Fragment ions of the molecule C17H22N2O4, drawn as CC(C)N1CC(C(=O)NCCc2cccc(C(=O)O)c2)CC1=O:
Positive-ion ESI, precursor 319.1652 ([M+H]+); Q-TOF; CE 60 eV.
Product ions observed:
105.0705 100 C8H9+
103.0550 87 C8H7+
131.0502 51 C9H7O+
77.0394 37 C6H5+
84.0450 28 C4H6NO+
79.0550 25 C6H7+
148.0763 22 C9H10NO+
133.0652 14 C9H9O+
91.0553 12 C7H7+
184.0767 10 C12H10NO+
115.0544 9 C9H7+
186.0914 7 C12H12NO+
